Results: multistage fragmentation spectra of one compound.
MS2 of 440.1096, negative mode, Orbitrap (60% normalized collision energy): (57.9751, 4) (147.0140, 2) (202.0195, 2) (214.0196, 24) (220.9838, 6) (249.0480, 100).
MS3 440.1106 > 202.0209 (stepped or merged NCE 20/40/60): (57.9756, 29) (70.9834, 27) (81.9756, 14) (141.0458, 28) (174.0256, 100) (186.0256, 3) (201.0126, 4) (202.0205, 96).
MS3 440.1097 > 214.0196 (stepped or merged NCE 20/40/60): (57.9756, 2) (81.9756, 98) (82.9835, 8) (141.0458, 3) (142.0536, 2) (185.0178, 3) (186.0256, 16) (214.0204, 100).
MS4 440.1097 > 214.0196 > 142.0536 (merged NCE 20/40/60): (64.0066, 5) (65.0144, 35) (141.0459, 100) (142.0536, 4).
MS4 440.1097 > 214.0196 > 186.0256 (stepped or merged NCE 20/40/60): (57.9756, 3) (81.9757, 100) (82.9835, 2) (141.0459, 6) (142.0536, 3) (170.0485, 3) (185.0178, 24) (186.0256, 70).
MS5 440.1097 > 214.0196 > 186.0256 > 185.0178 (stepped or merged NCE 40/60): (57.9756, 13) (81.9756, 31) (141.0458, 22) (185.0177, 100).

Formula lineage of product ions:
C22H22N3O3S2- -(C11H16NO2S)-> C11H6N2OS- -(C2OS)-> C9H6N2-
C22H22N3O3S2- -(C11H16NO2S)-> C11H6N2OS- -(CO)-> C10H6N2S- -(H)-> C10H5N2S-
adduct: [M-H]-
formula: C22H23N3O3S2
smiles: O=C(CSc1nc(-c2ccccc2)[nH]c1S(=O)(=O)c1ccccc1)N1CCCCC1
